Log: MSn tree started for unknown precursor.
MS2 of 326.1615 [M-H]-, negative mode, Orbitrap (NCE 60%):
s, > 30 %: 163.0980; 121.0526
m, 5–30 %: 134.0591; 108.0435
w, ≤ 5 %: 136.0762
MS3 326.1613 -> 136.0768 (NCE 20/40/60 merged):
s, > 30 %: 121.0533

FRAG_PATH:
C17H20N5O2- -(C9H10N4O)-> C8H10NO-
1. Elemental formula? C17H21N5O2
2. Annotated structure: COc1ccc(C)cc1NC(=O)Nc1cnc(N2CCCC2)nc1
